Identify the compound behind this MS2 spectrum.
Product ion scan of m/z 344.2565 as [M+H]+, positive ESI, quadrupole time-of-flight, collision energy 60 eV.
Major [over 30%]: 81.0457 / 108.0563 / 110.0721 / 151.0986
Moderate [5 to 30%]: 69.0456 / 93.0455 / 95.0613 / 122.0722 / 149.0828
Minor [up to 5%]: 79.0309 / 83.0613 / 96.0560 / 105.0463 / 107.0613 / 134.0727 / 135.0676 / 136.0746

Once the [M+H]+ adduct is accounted for, M = 344.2565 - 1.0073 = 343.2492 Da.
Within 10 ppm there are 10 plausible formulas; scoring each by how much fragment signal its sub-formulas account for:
C15H30FN7O -1.1 ppm, 95%
C18H29N7 +2.3 ppm, 100%
C15H33N7S -7.6 ppm, 94%
C18H29N7 accounts for the largest share of fragment intensity and is selected (+2.3 ppm, RDBE 8).
Fragment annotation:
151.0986 C7H11N4+, loss of C11H19N3
149.0828 C7H9N4+, loss of C11H21N3
122.0722 C6H8N3+, loss of C12H22N4
110.0721 C5H8N3+, loss of C13H22N4
108.0563 C5H6N3+, loss of C13H24N4
93.0455 C5H5N2+, loss of C13H25N5
81.0457 C4H5N2+, loss of C14H25N5
Substructure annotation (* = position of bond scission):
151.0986 *CN(C)Cc1nccc(N)n1
149.0828 *CN(C)Cc1nccc(N)n1
122.0722 *c1ccnc(CN(*)C)n1
110.0721 *Cc1nccc(N)n1
Conclusion: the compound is C(C)N1CCCC(CN(C)Cc2nccc(N)n2)C1c1cnn(C)c1, formula C18H29N7.
